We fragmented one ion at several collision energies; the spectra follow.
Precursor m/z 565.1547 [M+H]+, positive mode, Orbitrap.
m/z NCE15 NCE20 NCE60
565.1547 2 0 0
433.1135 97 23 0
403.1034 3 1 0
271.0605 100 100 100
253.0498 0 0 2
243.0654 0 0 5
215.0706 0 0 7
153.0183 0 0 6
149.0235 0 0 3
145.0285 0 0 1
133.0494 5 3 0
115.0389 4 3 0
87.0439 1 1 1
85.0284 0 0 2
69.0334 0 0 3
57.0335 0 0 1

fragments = 433.1135 C21H21O10+, 271.0605 C15H11O5+
formula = C26H28O14
class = Phenylpropanoids and polyketides > Isoflavonoids > Isoflavonoid O-glycosides
smiles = O=c1c(-c2ccc(O)cc2)coc2cc(OC3OC(COC4OCC(O)(CO)C4O)C(O)C(O)C3O)cc(O)c12
name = Ambocin
main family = Fabaceae
